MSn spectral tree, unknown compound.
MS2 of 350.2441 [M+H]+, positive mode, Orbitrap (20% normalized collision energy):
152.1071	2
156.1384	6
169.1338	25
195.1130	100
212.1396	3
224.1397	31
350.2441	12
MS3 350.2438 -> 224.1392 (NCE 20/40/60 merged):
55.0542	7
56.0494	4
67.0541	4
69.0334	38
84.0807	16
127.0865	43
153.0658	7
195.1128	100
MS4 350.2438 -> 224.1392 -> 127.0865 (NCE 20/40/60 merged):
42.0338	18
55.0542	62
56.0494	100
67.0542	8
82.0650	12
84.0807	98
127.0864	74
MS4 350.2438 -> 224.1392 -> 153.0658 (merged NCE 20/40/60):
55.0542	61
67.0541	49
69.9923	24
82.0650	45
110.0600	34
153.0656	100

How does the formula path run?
C19H32N3O3+ -(C8H14O)-> C11H18N3O2+ -(C5H7NO)-> C6H11N2O+
C19H32N3O3+ -(C8H14O)-> C11H18N3O2+ -(C4H9N)-> C7H9N2O2+
FORMULA	C19H31N3O3
SMILES	C1=C(C(C)(C)CNC(=O)NC2CCN(C(=O)C3CC3)CC2)CCOC1
